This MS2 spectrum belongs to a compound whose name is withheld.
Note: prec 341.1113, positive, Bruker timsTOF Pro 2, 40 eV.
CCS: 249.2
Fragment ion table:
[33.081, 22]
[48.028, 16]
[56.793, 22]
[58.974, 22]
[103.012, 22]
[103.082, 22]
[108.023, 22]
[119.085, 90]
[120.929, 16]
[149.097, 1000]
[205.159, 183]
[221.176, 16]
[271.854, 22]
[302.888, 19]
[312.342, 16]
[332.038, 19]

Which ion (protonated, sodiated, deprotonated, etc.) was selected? [M+H]+
Monoisotopic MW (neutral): 340.1035
Which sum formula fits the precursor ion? C16H16F3N2O3+
Molecular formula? C16H15F3N2O3
Index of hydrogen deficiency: 9
Which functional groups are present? amide, alcohol, benzene ring, pyridine, trifluoromethyl
Please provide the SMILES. O=C(NCc1ccccc1CO)c1cccc(OCC(F)(F)F)n1
